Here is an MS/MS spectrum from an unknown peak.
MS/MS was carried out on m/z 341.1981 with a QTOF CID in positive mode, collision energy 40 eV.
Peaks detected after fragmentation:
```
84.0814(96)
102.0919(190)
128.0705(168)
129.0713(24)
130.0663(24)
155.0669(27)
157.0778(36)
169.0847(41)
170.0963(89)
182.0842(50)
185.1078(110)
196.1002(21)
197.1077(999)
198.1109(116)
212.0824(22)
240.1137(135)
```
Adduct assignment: [M+H]+
Theoretical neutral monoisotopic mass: 340.1899
Composition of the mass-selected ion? C19H25N4O2+
What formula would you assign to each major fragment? 197.1077 C13H13N2+, 128.0705 C6H10NO2+, 102.0919 C5H12NO+
Formula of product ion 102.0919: C5H12NO+
What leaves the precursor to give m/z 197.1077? C6H12N2O2
Elemental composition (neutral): C19H24N4O2
Count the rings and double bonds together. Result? 10
Which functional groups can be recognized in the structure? alcohol, urea, benzene ring, pyrrolidine, pyrazole
Structure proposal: O=C(NCc1ccc(-n2ccc(C3CC3)n2)cc1)N1CCCC1CO
